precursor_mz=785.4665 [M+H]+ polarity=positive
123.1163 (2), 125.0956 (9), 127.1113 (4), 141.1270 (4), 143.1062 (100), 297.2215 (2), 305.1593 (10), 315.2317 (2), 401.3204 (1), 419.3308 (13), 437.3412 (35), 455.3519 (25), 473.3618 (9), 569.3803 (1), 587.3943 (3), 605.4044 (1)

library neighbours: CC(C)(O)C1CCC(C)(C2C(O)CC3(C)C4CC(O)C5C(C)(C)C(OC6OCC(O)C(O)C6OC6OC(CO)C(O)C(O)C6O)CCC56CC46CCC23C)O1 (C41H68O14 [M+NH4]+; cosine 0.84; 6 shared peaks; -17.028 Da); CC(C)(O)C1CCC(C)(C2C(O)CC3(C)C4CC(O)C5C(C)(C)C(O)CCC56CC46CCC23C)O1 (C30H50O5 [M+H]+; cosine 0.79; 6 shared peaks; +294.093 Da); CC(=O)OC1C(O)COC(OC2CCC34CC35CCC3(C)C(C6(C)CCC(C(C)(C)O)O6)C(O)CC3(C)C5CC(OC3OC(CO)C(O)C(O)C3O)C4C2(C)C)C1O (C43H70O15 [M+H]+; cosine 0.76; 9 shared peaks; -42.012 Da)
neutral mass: 784.4609
formula: C41H68O14
class: Lipids and lipid-like molecules > Steroids and steroid derivatives
groups: alcohol, glycoside, steroid-type tetracycle
name: Isoastragaloside IV
smiles: CC(C)(OC1OC(CO)C(O)C(O)C1O)C1CCC(C)(C2C(O)CC3(C)C4CC(O)C5C(C)(C)C(OC6OCC(O)C(O)C6O)CCC56CC46CCC23C)O1
main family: Fabaceae
instrument: Orbitrap ID-X
collision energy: NCE 15%
